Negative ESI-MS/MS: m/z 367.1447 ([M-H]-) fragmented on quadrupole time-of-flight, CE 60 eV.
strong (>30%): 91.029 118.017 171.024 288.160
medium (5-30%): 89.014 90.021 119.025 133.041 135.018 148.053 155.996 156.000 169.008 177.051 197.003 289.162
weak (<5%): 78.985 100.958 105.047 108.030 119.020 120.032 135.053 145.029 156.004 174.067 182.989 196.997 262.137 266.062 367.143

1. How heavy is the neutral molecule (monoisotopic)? 368.1518
2. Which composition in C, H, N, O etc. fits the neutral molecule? C16H24N4O4S
3. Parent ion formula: C16H23N4O4S-
4. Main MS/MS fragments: 288.160 C15H20N4O2-; 197.003 C7H5N2O3S-; 169.008 C6H5N2O2S-; 156.000 C5H4N2O2S-; 148.053 C7H6N3O-; 119.025 C6H3N2O-; 91.029 C5H3N2-; 89.014 C5HN2-
5. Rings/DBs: 7
6. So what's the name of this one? N-(6-methanesulfonylpyridin-3-yl)-4-[(oxolan-2-yl)methyl]piperazine-1-carboxamide
7. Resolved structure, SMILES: CS(=O)(=O)c1ccc(NC(=O)N2CCN(CC3CCCO3)CC2)cn1
